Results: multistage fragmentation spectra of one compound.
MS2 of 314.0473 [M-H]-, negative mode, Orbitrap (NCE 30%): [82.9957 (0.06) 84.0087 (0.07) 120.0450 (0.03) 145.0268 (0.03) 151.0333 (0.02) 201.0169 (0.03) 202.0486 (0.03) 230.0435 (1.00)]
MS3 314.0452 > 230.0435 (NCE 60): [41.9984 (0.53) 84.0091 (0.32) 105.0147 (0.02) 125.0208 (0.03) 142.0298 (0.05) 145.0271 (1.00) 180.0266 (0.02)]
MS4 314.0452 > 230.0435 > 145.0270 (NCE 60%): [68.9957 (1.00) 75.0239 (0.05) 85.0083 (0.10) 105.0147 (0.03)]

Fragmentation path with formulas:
C14H11F3NO2S- -(C4H4S)-> C10H7F3NO2- -(C3H3NO2)-> C7H4F3-
Formula: C14H12F3NO2S
Smiles: O=C(NCC(O)c1cccs1)c1cccc(C(F)(F)F)c1
